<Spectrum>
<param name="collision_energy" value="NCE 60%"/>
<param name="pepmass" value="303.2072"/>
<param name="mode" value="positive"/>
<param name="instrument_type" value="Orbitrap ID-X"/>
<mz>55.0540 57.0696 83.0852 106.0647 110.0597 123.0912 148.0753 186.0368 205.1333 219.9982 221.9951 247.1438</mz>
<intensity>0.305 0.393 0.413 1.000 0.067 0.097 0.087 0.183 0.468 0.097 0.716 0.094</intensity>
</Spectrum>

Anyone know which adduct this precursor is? [M+H]+. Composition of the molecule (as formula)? C18H26N2O2. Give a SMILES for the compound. Cc1cc(NC(=O)CC(C)(C)C)ccc1N1CCCCC1=O.
